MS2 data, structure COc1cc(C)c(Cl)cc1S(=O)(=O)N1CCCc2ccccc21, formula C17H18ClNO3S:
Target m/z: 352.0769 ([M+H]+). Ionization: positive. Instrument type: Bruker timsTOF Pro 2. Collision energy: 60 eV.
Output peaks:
tall (above 30% of base peak): 104.050 [C7H6N+]	132.081 [C9H10N+]
medium (5-30%): 77.039 [C6H5+]	103.054 [C8H7+]	105.070 [C8H9+]	117.058 [C8H7N+]	118.065 [C8H8N+]	131.050	148.076
short (below 5%): 79.054 [C6H7+]	91.054 [C7H7+]	115.054 [C9H7+]	130.066 [C9H8N+]	133.053
CCS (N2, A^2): 177.8
